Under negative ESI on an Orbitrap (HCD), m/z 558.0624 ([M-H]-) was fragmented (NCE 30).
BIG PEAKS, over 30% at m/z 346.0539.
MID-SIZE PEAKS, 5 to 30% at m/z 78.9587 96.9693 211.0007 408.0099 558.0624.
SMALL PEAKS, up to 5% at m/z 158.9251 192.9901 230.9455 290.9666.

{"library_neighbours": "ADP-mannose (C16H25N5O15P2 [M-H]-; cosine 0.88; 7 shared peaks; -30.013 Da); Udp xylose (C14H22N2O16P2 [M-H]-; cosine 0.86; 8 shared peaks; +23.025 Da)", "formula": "C15H23N5O14P2", "rdbe": "8", "np_class": "Carbohydrates / Nucleosides / Purine nucleos(t)ides", "smiles": "Nc1ncnc2c1ncn2C1OC(COP(=O)(O)OP(=O)(O)OCC(O)C(O)C(O)C=O)C(O)C1O", "name": "Adenosine 5'-diphosphoribose", "main_genus": "Phaseolus"}
